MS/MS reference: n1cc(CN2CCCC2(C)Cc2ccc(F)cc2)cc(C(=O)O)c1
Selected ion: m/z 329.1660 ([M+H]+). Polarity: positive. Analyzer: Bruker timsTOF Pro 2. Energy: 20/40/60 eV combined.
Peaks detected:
W (≤ 5 %): [83.029 / 103.055 / 193.133]
M (5–30 %): [108.045 / 123.062 / 135.061 / 136.040 / 153.066 / 177.107]
S (> 30 %): [109.046 / 329.166]
